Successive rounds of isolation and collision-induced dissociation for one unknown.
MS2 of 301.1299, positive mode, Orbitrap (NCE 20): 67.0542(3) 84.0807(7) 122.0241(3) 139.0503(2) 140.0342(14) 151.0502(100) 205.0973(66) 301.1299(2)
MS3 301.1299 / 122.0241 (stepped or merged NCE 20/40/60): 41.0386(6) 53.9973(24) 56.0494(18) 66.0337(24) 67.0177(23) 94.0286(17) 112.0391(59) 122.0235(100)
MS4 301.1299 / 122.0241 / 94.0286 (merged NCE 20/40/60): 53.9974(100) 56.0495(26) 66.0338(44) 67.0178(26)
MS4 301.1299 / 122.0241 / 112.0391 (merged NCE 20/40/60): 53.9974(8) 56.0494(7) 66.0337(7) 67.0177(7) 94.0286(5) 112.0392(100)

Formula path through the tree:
C15H17N4O3+, minus C9H13N3O gives C6H4NO2+, minus CO gives C5H4NO+
Adduct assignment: [M+H]+
What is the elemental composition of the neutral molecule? C15H16N4O3
Suggested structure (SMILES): O=C(c1ccc[nH]c1=O)N1CCC(Oc2cnccn2)CC1
